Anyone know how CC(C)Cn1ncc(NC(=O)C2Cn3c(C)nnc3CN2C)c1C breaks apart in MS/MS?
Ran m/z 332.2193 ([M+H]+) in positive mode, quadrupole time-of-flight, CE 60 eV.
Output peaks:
81.0454, 22 <C4H5N2+>; 83.0614, 18 <C4H7N2+>
84.0570, 60 <C3H6N3+>; 96.0565, 67 <C4H6N3+>
97.0643, 22; 98.0723, 22 <C4H8N3+>
105.0451, 12 <C6H5N2+>; 110.0723, 100 <C5H8N3+>
134.0722, 28 <C7H8N3+>; 149.0818, 30 <C7H9N4+>
151.0986, 54 <C7H11N4+>; 152.0817, 11 <C7H10N3O+>
CCS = 185.3
